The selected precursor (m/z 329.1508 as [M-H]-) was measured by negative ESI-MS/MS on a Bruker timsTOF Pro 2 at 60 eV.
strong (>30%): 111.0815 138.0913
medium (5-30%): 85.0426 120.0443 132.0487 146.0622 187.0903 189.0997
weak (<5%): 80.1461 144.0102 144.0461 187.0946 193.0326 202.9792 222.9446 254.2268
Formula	C18H22N2O4
Smiles	O=C(O)c1cccc(C(=O)N2CCN(C(=O)C3CCCC3)CC2)c1
